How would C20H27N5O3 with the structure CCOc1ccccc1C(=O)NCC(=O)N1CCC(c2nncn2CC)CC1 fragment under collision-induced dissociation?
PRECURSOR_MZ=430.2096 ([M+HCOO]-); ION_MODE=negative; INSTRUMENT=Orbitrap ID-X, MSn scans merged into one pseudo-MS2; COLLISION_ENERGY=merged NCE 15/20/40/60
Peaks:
>30%: 153.103 [C8H13N2O-] / 44.998 / 384.153
5-30%: 384.205 [C20H26N5O3-] / 356.173 [C18H22N5O3-] / 54.035 [C3H4N-]
